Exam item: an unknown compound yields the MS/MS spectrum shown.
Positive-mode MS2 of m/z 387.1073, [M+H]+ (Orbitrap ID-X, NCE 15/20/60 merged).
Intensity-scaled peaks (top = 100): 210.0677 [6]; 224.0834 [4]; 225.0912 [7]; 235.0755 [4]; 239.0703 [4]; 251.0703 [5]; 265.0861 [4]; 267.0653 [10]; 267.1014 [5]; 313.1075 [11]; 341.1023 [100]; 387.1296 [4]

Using [M+H]+, the arithmetic 387.1073 - 1.0073 gives 386.1000 Da for M.
The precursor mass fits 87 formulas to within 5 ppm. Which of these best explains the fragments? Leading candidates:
C20H18O8 -0.4 ppm, 100%
C11H20FN4O8P -0.7 ppm, 93%
C10H16F2N6O8 +0.7 ppm, 93%
The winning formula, C20H18O8, shows a -0.4 ppm deviation and RDBE 12.
Explaining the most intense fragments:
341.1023 C19H17O6+, loss of formic acid (or H2O + CO) (CH2O2)
313.1075 C18H17O5+, loss of C2H2O3
267.1014 C17H15O3+, loss of C3H4O5
267.0653 C16H11O4+, loss of C4H8O4
251.0703 C16H11O3+, loss of C4H8O5
225.0912 C15H13O2+, loss of C5H6O6
210.0677 C14H10O2+, loss of C6H9O6
Substructures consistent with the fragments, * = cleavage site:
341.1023 *CC1OC(=O)C=C1c1c(OC)cc(-c2ccc(O)cc2)c(OC)c1O
So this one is Terphenolide, C20H18O8, with SMILES COc1cc(-c2ccc(O)cc2)c(OC)c(O)c1C1=CC(=O)OC1CC(=O)O.
What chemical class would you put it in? Benzene and substituted derivatives / Biphenyls and derivatives
